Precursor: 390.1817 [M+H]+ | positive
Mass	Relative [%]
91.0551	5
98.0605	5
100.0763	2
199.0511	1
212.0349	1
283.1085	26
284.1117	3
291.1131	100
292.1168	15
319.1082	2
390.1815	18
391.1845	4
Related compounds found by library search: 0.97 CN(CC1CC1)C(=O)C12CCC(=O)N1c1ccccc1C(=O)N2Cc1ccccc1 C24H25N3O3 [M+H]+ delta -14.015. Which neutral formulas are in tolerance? C23H23N3O3 (+1.2 ppm), C11H23F4N9S (+2.8 ppm), C14H31NO9S (+6.3 ppm); 94 CHNOPSFCl formulas within 10 ppm. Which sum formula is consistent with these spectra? C23H23N3O3. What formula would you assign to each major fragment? 291.1131 C18H15N2O2+, 283.1085 C16H15N2O3+, 98.0605 C5H8NO+, 91.0551 C7H7+. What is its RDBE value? 14. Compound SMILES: CN(C(=O)C12CCC(=O)N1c1ccccc1C(=O)N2Cc1ccccc1)C1CC1. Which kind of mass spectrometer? Bruker timsTOF Pro 2. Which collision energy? 20 eV. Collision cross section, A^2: 186.3.
